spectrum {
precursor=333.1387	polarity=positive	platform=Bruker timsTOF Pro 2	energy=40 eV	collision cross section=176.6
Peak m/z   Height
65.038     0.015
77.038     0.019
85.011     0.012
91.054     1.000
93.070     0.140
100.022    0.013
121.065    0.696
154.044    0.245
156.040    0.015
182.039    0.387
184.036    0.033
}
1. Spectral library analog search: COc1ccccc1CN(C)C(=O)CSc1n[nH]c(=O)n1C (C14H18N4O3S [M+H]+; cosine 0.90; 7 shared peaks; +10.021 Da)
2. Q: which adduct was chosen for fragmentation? [M+H]+
3. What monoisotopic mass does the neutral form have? 332.1307
4. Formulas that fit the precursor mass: C14H14F2N8 (+1.4 ppm), C16H20N4O2S (+2.2 ppm), C12H20N4O7 (-5.3 ppm); 65 CHNOPSFCl formulas within 10 ppm
5. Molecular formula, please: C16H20N4O2S
6. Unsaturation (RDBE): 9
7. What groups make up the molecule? amide, methoxy, thioether, benzene ring
8. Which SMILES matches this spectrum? COc1ccccc1CN(C)C(=O)CSc1nncn1C1CC1
9. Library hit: 2-[(4-cyclopropyl-4H-1,2,4-triazol-3-yl)sulfanyl]-N-[(2-methoxyphenyl)methyl]-N-methylacetamide
